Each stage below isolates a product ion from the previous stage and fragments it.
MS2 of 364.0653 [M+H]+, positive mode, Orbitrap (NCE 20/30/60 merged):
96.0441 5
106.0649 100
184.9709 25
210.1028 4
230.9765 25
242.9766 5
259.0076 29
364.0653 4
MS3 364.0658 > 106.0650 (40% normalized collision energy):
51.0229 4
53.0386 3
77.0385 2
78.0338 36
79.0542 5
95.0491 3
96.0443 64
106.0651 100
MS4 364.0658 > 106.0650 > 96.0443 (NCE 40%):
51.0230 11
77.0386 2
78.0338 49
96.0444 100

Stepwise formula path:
C16H19BrN3O2+ -(C9H11BrN2O2)-> C7H8N+
Proposed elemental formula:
C16H18BrN3O2
Propose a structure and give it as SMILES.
n1ccccc1CCN(C)c1ccc(Br)c(C(=O)OCC)n1
